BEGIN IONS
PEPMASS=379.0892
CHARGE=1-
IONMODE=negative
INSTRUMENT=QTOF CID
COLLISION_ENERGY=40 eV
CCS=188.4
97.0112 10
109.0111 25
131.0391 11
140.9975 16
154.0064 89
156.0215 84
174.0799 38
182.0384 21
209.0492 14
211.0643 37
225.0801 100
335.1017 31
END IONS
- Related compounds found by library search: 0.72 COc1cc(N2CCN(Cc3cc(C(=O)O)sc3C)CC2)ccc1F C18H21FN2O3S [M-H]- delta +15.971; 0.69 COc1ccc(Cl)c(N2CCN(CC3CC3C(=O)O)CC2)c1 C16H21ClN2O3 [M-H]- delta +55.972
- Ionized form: [M-H]-
- Molecule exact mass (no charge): 380.0961
- Molecular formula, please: C18H21ClN2O3S
- Output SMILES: COc1ccc(Cl)c(N2CCN(Cc3cc(C(=O)O)sc3C)CC2)c1
